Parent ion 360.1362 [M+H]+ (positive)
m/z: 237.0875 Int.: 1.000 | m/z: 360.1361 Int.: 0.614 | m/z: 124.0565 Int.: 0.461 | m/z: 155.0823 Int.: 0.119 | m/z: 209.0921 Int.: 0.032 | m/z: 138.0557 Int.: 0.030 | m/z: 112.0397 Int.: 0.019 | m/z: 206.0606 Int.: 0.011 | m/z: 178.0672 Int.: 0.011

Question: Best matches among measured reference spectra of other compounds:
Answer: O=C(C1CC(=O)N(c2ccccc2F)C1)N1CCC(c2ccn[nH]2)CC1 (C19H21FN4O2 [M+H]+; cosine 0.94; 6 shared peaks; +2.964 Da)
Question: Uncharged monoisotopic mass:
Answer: 359.1281
Question: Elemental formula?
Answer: C18H18FN3O4
Question: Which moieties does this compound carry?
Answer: amide, lactam, alcohol, benzene ring, aryl fluoride
Question: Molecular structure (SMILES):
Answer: Fc1ccccc1N1CC(C(=O)N2CC(c3cc(CO)on3)C2)CC1=O
Question: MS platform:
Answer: Bruker timsTOF Pro 2
Question: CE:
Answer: 20 eV
Question: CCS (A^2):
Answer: 181.1
